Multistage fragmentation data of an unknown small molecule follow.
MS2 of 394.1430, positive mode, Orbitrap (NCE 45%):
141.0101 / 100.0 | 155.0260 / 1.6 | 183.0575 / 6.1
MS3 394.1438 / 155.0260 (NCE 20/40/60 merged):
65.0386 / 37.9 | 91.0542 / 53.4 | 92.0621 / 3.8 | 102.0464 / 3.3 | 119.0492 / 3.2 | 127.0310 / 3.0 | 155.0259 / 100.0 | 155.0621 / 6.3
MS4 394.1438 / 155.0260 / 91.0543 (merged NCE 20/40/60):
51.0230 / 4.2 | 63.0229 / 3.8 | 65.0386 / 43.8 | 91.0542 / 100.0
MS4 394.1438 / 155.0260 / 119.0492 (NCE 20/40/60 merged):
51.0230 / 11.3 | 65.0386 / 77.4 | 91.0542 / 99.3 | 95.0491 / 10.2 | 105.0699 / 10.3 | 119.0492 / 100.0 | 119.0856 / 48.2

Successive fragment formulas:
C21H21ClN5O+, minus C13H13N5 gives C8H8ClO+, minus CHClO gives C7H7+
C21H21ClN5O+, minus C13H13N5 gives C8H8ClO+, minus ClH gives C8H7O+
1. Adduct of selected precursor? [M+H]+
2. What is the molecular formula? C21H20ClN5O
3. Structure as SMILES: c1(NCc2ccc(Cl)cc2OC(C)C)cc(-c2ccccc2)nc2ncnn12
